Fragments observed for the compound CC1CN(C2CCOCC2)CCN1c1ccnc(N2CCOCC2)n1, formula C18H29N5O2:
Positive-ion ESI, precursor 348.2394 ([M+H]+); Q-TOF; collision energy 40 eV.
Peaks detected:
[348.2398,1.000] [C18H30N5O2+]
[221.1403,0.423] [C11H17N4O+]
[207.1250,0.343] [C10H15N4O+]
[264.1829,0.156] [C13H22N5O+]
[247.1564,0.121] [C13H19N4O+]
[142.1234,0.084] [C8H16NO+]
[128.1074,0.073] [C7H14NO+]
[276.1824,0.056] [C14H22N5O+]
[262.1673,0.054] [C13H20N5O+]
[163.0989,0.043] [C8H11N4+]
[177.1143,0.037] [C9H13N4+]
[98.0969,0.037] [C6H12N+]
[219.1253,0.030] [C11H15N4O+]
[249.1715,0.028] [C13H21N4O+]
[205.1094,0.026] [C10H13N4O+]
[166.0982,0.024] [C8H12N3O+]
